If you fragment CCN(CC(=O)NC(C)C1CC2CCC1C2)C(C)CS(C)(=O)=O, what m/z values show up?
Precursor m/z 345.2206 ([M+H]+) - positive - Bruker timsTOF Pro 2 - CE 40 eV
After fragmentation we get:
121.0323/0.09
178.0905/1.00
251.2125/0.06
